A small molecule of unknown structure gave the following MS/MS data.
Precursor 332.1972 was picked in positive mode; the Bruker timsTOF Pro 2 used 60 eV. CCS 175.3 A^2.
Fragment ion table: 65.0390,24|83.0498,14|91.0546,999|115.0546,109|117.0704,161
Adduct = [M+H]+
Formula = C18H25N3O3
Smiles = COCC(Cc1ccccc1)NCC1CCC(c2nc(C)no2)O1
Name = (1-methoxy-3-phenylpropan-2-yl)({[(2R,5S)-5-(3-methyl-1,2,4-oxadiazol-5-yl)oxolan-2-yl]methyl})amine
